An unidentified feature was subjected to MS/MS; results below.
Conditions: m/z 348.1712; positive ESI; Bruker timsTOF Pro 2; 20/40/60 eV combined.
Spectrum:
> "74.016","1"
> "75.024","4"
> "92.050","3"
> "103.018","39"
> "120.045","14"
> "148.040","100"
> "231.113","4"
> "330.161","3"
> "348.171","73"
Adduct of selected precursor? [M+H]+. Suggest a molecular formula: C21H21N3O2. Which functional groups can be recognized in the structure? amide, benzene ring, indole, piperidine. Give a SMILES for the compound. NC(=O)c1ccc(C(=O)N2CCC(c3cc4ccccc4[nH]3)CC2)cc1.
